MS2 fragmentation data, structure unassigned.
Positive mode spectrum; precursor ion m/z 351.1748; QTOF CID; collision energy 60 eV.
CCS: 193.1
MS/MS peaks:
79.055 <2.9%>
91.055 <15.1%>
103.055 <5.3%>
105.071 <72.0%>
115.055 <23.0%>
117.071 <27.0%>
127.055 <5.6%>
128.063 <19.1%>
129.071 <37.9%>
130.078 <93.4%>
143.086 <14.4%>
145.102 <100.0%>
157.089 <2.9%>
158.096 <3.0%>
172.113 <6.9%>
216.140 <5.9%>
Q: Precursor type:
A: [M+H]+
Q: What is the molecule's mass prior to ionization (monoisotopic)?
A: 350.1664
Q: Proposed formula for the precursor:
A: C18H27N2O3S+
Q: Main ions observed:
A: 145.102 C11H13+, 130.078 C10H10+, 105.071 C8H9+
Q: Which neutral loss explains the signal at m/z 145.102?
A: C7H14N2O3S
Q: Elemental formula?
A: C18H26N2O3S
Q: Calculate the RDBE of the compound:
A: 7
Q: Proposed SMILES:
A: Cc1cc(C)cc(C2(C(=O)NCCN3CCS(=O)(=O)CC3)CC2)c1
